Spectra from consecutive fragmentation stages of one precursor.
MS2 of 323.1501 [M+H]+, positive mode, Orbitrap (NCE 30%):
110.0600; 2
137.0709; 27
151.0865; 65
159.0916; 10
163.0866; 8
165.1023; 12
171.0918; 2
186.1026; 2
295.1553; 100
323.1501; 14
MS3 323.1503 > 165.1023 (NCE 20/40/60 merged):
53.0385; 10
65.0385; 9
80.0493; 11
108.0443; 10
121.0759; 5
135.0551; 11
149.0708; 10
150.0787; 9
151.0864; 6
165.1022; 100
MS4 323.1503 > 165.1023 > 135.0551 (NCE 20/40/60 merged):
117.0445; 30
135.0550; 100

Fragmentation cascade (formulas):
C18H19N4O2+ -(C9H6N2O)-> C9H13N2O+ -(C2H6)-> C7H7N2O+
FORMULA	C18H18N4O2
SMILES	COc1cc(N2CCN(Cc3cccc(C#N)c3)CC2=O)ccn1
